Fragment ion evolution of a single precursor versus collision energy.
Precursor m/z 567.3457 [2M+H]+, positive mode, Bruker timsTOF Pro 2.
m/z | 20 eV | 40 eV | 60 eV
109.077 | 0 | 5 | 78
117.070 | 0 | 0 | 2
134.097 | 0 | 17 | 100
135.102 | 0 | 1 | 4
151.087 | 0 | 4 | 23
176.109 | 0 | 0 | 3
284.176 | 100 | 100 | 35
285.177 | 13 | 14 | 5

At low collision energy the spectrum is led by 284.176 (C17H22N3O+); at high energy, 134.097 (C9H12N+) takes over.
FRAGMENTS	284.176 C17H22N3O+, 151.087 C8H11N2O+, 134.097 C9H12N+, 109.077 C6H9N2+
FORMULA	C17H21N3O
SMILES	Cc1n[nH]c(C)c1CCC(=O)N1CCc2ccccc2C1
NAME	3-(3,5-dimethyl-1H-pyrazol-4-yl)-1-(1,2,3,4-tetrahydroisoquinolin-2-yl)propan-1-one
